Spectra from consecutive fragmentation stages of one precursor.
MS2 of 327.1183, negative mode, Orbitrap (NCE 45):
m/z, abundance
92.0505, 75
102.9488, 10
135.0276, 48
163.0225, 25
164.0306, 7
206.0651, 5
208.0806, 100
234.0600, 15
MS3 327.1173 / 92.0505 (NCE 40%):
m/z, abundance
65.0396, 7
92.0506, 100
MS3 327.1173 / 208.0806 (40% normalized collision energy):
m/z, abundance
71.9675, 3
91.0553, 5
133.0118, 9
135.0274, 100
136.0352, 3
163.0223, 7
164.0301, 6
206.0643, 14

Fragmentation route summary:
C18H19N2O2S-, minus C12H13NO2S gives C6H6N-
C18H19N2O2S-, minus C7H5NO gives C11H14NOS-
1. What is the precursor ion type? [M-H]-
2. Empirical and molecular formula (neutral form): C18H20N2O2S
3. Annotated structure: CN(C)C(=O)c1cc2c(s1)CCC(C(=O)Nc1ccccc1)C2
4. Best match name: N2,N2-DIMETHYL-N5-PHENYL-4,5,6,7-TETRAHYDRO-1-BENZOTHIOPHENE-2,5-DICARBOXAMIDE
